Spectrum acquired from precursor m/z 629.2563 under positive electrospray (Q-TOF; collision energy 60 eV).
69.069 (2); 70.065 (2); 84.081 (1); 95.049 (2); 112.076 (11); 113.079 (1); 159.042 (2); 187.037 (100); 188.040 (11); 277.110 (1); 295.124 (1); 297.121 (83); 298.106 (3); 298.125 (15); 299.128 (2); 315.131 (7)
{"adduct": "[2M+H]+", "formula": "C15H17F3N2O2", "fragments": "297.121 C15H16F3N2O+, 112.076 C6H10NO+", "name": "4-methyl-N-{[(2R)-6-oxopiperidin-2-yl]methyl}-3-(trifluoromethyl)benzamide", "smiles": "Cc1ccc(C(=O)NCC2CCCC(=O)N2)cc1C(F)(F)F"}
